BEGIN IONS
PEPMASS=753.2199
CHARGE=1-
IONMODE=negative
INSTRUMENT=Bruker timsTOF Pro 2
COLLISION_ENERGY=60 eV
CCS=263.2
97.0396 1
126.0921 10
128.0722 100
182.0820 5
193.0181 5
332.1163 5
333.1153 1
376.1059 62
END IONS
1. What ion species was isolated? [2M-H]-
2. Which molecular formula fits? C18H20ClN3O4
3. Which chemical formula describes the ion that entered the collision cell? C36H39Cl2N6O8-
4. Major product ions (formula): 332.1163 C17H19ClN3O2-, 193.0181 C9H6ClN2O-, 182.0820 C9H12NO3-, 128.0722 C6H10NO2-, 126.0921 C7H12NO-
5. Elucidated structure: O=C(O)C1CCCN(C(=O)CCCc2nc(-c3ccc(Cl)cc3)no2)C1
